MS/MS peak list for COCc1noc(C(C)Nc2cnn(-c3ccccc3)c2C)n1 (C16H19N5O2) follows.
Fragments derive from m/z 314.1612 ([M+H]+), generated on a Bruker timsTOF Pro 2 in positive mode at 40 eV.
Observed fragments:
peak_list = {77.0387: 20, 80.0500: 7, 83.0602: 9, 107.0606: 64, 118.0654: 83, 120.0806: 6, 130.0653: 15, 156.0775: 7, 157.0767: 17, 158.0829: 15, 159.0907: 6, 172.0868: 7, 173.1020: 11, 183.0918: 13, 184.0901: 6, 200.1186: 100}
CCS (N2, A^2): 173.0
